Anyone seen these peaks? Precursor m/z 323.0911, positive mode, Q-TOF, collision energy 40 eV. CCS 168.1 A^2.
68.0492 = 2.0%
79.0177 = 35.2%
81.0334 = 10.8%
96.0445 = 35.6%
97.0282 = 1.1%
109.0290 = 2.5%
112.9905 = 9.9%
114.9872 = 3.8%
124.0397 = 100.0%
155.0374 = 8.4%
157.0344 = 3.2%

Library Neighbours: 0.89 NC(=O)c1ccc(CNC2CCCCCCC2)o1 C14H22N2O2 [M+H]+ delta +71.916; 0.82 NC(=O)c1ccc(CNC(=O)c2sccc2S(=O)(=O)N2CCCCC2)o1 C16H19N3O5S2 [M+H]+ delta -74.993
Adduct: [M+H]+
Formula: C14H15ClN4O3
Fragments: 124.0397 C6H6NO2+; 112.9905 C4H2ClN2+; 96.0445 C5H6NO+; 81.0334 C5H5O+; 79.0177 C5H3O+
Smiles: CC(C)c1ncc(Cl)c(C(=O)NCc2ccc(C(N)=O)o2)n1
